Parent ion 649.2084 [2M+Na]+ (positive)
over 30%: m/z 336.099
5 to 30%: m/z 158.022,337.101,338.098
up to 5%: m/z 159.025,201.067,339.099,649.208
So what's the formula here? C13H19N3O4S
Which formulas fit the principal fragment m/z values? 336.099 C13H19N3NaO4S+; 158.022 C7H5NNaO2+
Connectivity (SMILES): Cc1ccc(C(=O)NC2CCCN(S(C)(=O)=O)C2)c(=O)[nH]1
Identity: N-(1-methanesulfonylpiperidin-3-yl)-6-methyl-2-oxo-1,2-dihydropyridine-3-carboxamide
MS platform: Bruker timsTOF Pro 2
CE: stepped 20/40/60 eV
Collision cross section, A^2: 228.7
